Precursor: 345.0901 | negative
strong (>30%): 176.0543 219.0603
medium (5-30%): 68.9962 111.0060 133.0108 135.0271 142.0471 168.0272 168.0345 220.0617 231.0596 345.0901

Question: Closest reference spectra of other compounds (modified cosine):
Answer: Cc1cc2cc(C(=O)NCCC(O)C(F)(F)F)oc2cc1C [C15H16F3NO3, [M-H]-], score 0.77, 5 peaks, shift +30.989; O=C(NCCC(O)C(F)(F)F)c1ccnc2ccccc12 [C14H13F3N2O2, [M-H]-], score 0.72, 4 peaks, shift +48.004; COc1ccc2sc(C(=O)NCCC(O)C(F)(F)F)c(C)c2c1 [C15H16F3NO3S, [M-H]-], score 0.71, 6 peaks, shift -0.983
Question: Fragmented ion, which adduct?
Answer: [M-H]-
Question: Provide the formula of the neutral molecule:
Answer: C15H17F3N2O2S
Question: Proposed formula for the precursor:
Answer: C15H16F3N2O2S-
Question: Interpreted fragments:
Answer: 231.0596 C12H11N2OS-, 176.0543 C10H10NS-, 135.0271 C8H7S-, 133.0108 C5H3F2O2-, 111.0060 C3H2F3O-, 68.9962 CF3-
Question: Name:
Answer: 1-[1-(1-benzothiophen-3-yl)ethyl]-3-(4,4,4-trifluoro-3-hydroxybutyl)urea
Question: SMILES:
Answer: CC(NC(=O)NCCC(O)C(F)(F)F)c1csc2ccccc12
Question: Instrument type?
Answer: Bruker timsTOF Pro 2
Question: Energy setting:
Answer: stepped 20/40/60 eV
Question: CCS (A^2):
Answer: 174.6
